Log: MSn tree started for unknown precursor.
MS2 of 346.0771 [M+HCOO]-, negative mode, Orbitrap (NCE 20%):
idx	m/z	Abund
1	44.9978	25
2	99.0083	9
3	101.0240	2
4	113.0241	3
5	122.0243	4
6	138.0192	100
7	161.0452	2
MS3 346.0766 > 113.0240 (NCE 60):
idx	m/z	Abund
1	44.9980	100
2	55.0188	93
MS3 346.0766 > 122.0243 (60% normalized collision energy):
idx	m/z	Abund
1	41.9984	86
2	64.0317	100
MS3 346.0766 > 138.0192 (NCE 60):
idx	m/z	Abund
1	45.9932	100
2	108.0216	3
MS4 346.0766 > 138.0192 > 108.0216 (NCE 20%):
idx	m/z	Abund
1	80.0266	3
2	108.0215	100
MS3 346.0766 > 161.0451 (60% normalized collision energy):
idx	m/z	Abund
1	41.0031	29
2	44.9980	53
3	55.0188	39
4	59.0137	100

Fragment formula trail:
C13H16NO10- -(C8H11NO7)-> C5H5O3-
C13H16NO10- -(C7H12O8)-> C6H4NO2-
C13H16NO10- -(C7H12O7)-> C6H4NO3- -(NO)-> C6H4O2-
C13H16NO10- -(C7H7NO5)-> C6H9O5-
1. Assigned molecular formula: C12H15NO8
2. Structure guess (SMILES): O=[N+]([O-])c1ccccc1OC1OC(CO)C(O)C(O)C1O
